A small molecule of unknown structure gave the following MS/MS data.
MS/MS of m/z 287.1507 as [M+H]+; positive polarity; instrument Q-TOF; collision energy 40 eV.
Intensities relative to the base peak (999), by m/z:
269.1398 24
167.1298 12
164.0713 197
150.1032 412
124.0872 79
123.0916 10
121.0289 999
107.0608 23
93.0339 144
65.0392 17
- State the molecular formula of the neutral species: C15H18N4O2
- Write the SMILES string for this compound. Cc1cc(C)nc(NCCNC(=O)c2ccc(O)cc2)n1
- Name: N-{2-[(4,6-dimethylpyrimidin-2-yl)amino]ethyl}-4-hydroxybenzamide
